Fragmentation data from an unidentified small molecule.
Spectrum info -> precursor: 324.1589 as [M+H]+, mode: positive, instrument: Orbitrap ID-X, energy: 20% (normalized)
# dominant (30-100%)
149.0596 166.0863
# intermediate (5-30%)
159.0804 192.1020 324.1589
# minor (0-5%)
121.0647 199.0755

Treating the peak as [M+H]+ leaves a neutral of 324.1589 - 1.0073 = 323.1516 Da.
My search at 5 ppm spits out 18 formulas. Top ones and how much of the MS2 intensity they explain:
C10H19F2N7O3 -0.4 ppm, 46%
C15H22ClN5O +1.0 ppm, 46%
C14H22N5O2P +1.6 ppm, 100%
C20H21NO3 -1.6 ppm, 100%
C13H18FN7O2 +3.2 ppm, 100%
Coverage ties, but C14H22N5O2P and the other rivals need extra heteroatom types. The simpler C20H21NO3 is right (-1.6 ppm; RDBE 11).
Formulas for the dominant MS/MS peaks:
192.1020 C11H14NO2+, loss of C9H8O
166.0863 C9H12NO2+, loss of C11H10O
159.0804 C11H11O+, loss of C9H11NO2
149.0596 C9H9O2+, loss of C11H13NO
121.0647 C8H9O+, loss of C12H13NO2
Cleaved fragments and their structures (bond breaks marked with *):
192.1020 *C(C)NC(=O)c1ccccc1OCC
166.0863 *NC(=O)c1ccccc1OCC
159.0804 *C(C)Cc1cc2ccccc2o1
149.0596 *C(=O)c1ccccc1OCC
Pretty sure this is CCOc1ccccc1C(=O)NC(C)Cc1cc2ccccc2o1 - formula checks out as C20H21NO3.
